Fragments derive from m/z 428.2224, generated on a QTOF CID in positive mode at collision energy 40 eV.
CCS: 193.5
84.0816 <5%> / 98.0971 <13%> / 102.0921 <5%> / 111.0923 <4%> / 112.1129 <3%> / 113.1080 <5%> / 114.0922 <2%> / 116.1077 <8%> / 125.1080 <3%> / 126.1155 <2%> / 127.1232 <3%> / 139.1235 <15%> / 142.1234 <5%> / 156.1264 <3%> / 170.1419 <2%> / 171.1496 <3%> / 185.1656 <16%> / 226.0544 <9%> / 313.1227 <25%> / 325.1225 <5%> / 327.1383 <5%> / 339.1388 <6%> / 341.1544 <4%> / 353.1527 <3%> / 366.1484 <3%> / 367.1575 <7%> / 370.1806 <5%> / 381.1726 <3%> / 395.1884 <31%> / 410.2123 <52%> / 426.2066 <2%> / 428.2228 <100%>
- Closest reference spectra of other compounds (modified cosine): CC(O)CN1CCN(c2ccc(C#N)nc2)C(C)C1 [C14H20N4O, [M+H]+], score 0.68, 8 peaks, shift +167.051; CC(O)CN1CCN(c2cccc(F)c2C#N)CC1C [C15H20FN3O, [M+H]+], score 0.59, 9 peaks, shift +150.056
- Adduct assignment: [M+H]+
- Formulas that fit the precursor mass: C20H33N3O5S (+2.4 ppm), C15H34ClN7O3S (+4.4 ppm), C13H30FN9O4S (+6.0 ppm), C17H35Cl2N5O3 (+8.0 ppm); 90 CHNOPSFCl formulas within 10 ppm
- Proposed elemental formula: C20H33N3O5S
- Assign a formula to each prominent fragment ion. 410.2123 C20H32N3O4S+; 395.1884 C19H29N3O4S+; 313.1227 C14H21N2O4S+
- Report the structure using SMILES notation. CC(O)CN1CCN(CCOc2ccc(S(=O)(=O)N3CCOCC3)cc2)C(C)C1
